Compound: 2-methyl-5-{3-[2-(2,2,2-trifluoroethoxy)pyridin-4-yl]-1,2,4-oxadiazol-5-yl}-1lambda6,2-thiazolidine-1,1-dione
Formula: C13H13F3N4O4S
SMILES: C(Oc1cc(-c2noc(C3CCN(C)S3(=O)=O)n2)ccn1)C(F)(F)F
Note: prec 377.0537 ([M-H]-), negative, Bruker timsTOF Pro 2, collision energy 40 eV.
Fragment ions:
```text
MZ: 91.031, rel: 4
MZ: 103.982, rel: 5
MZ: 111.057, rel: 8
MZ: 115.030, rel: 3
MZ: 132.011, rel: 4
MZ: 147.022, rel: 8
MZ: 161.017, rel: 3
MZ: 170.037, rel: 2
MZ: 176.030, rel: 5
MZ: 179.024, rel: 6
MZ: 182.035, rel: 7
MZ: 186.031, rel: 24
MZ: 187.038, rel: 30
MZ: 190.016, rel: 3
MZ: 200.047, rel: 15
MZ: 203.028, rel: 5
MZ: 230.037, rel: 100
MZ: 250.044, rel: 20
MZ: 270.050, rel: 58
MZ: 377.051, rel: 5
```
Collision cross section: 186.5
